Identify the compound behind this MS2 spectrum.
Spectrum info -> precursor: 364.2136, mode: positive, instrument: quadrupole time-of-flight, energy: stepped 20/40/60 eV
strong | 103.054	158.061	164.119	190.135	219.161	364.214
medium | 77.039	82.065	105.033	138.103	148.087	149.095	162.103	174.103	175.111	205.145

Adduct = [M+H]+
Neutral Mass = 363.2059
Precursor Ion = C21H26N5O+
Fragments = 219.161 C12H19N4+; 190.135 C11H16N3+; 164.119 C9H14N3+; 158.061 C10H8NO+; 138.103 C7H12N3+
Diagnostic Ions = 77.039 = phenyl
Formula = C21H25N5O
Rdbe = 12
Groups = tertiary amine; aniline nitrogen; benzene ring; piperazine; pyrimidine
Smiles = CC(C)c1ccnc(N2CCN(Cc3ncc(-c4ccccc4)o3)CC2)n1
Name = 2-{4-[(5-phenyl-1,3-oxazol-2-yl)methyl]piperazin-1-yl}-4-(propan-2-yl)pyrimidine
